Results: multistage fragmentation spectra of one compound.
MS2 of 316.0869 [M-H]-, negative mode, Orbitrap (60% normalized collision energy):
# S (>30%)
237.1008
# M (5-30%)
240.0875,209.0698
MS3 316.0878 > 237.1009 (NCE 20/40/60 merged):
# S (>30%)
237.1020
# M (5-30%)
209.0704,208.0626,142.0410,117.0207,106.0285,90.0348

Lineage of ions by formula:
C14H14N5O2S- -(CH3O2S)-> C13H11N5-
Q: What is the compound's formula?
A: C14H15N5O2S
Q: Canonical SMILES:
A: CCn1cnc2c(Nc3ccc(S(C)(=O)=O)cc3)ncnc21
Q: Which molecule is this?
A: 9-ethyl-N-(4-methanesulfonylphenyl)-9H-purin-6-amine
